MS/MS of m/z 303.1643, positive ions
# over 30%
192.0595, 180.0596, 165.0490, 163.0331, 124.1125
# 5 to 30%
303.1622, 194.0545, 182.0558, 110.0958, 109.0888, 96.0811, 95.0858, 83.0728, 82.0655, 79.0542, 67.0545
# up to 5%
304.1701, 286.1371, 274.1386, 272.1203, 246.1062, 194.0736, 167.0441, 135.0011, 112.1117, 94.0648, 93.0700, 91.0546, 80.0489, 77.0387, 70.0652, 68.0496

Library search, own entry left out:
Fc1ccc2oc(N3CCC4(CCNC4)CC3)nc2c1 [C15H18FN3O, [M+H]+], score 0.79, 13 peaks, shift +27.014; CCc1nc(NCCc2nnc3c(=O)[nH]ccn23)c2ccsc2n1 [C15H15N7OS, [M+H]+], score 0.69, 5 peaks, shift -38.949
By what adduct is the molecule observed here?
[M+H]+
Candidate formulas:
C10H21F3N4O3 (+1.5 ppm), C16H22N4S (+1.7 ppm), C10H24F2N4O2S (-5.9 ppm), C15H26O4S (+6.1 ppm); 20 CHNOPSFCl formulas within 10 ppm
Q: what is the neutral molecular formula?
C16H22N4S
Structural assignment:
CCc1nc(NCC2(C3CC3)CCNC2)c2ccsc2n1
Instrument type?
Bruker timsTOF Pro 2
Collision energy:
40 eV
CCS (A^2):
172.4
